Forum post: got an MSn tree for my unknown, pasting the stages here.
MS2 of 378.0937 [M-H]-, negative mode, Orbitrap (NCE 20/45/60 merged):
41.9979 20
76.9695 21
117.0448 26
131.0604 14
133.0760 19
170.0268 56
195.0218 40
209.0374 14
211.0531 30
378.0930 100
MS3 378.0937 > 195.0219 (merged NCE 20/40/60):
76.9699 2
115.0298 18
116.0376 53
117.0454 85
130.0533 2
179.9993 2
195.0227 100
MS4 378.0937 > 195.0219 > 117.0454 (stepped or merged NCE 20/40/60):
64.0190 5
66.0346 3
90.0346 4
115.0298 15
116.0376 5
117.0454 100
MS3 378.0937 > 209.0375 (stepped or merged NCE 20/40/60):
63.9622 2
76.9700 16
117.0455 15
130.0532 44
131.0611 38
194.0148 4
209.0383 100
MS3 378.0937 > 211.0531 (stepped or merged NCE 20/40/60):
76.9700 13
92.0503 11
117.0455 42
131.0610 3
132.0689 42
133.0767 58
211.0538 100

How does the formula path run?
C17H20N3O3S2- -(C9H13NOS)-> C8H7N2O2S-
C17H20N3O3S2- -(C8H11NOS)-> C9H9N2O2S-
C17H20N3O3S2- -(C8H9NOS)-> C9H11N2O2S-
Candidate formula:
C17H21N3O3S2
Molecular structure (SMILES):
CCCc1cc(C(=O)NN=C(C)c2ccc(NS(C)(=O)=O)cc2)cs1
Identity:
N-(4-{N-[(5-propyl-3-thienyl)carbonyl]ethanehydrazonoyl}phenyl)methanesulfonamide
